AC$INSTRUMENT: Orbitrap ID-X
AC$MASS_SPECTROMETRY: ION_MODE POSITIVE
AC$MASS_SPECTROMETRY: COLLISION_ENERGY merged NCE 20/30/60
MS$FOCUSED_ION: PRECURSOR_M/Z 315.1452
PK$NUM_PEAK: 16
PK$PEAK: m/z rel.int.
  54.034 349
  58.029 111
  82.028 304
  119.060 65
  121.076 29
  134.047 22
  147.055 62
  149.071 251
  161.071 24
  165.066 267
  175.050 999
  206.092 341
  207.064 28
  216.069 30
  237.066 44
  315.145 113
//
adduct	[M+H]+
formula	C16H18N4O3
fragments	206.092 C10H12N3O2+, 175.050 C9H7N2O2+, 165.066 C8H9N2O2+, 149.071 C8H9N2O+, 119.060 C7H7N2+, 82.028 C4H4NO+, 58.029 C2H4NO+, 54.034 C3H4N+
smiles	CCc1nocc1CN(C)C(=O)c1ccc2[nH]c(=O)n(C)c2c1
